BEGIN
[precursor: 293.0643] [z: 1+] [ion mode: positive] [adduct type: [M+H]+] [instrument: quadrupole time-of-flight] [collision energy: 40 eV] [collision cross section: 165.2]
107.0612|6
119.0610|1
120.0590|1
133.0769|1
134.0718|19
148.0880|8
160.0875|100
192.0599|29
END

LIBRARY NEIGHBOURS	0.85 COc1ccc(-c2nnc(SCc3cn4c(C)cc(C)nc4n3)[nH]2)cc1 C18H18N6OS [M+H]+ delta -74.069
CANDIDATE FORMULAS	C11H12N6S2 (+1.8 ppm), C10H14ClFN4OS (+3.2 ppm), C7H18ClN2O6P (-7.1 ppm), C15H16O2S2 (-7.4 ppm), C15H10F2O4 (+7.9 ppm); 61 CHNOPSFCl formulas within 10 ppm
FORMULA	C11H12N6S2
FRAGMENTS	192.0599 C9H10N3S+, 160.0875 C9H10N3+, 148.0880 C8H10N3+, 134.0718 C7H8N3+
SMILES	Cc1cc(C)n2cc(CSc3nnc(N)s3)nc2n1
